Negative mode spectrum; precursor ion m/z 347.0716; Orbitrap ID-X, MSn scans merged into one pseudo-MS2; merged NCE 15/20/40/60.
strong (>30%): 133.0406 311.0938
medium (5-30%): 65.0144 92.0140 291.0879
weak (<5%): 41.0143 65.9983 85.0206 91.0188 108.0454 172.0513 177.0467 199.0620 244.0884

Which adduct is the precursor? [M+Cl]-. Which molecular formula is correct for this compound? C16H13FN4O2. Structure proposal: Oc1cccc(Nc2ncc(F)c(Nc3cccc(O)c3)n2)c1.
